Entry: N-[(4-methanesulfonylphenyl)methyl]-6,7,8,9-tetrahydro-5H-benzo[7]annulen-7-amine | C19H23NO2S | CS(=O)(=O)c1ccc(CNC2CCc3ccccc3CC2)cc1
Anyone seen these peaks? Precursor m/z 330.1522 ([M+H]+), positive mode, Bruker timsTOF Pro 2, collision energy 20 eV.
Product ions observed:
330.1527 <83>, 186.0587 <33>, 169.0321 <11>, 145.1017 <100>, 117.0703 <4>, 107.0494 <3>
Ion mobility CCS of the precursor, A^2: 182.0
